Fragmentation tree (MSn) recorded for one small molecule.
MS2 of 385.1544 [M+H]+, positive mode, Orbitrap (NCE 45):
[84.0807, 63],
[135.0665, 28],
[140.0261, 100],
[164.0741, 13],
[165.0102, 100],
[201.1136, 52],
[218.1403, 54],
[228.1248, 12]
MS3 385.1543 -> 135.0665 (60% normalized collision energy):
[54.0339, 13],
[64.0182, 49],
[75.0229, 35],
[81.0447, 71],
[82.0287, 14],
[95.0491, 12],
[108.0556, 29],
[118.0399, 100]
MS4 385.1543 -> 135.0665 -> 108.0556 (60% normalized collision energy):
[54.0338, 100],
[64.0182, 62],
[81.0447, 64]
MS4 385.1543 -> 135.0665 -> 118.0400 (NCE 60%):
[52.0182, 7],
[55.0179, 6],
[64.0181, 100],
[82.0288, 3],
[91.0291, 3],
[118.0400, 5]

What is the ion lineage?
C19H22ClN6O+ -(C13H15ClN2O)-> C6H7N4+ -(CHN)-> C5H6N3+
C19H22ClN6O+ -(C13H15ClN2O)-> C6H7N4+ -(H3N)-> C6H4N3+
{"formula": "C19H21ClN6O", "name": "BTK IN-1", "smiles": "O=C(CNc1cccc(Cl)c1)NC1CCCN(c2ncnc3[nH]ccc23)C1"}
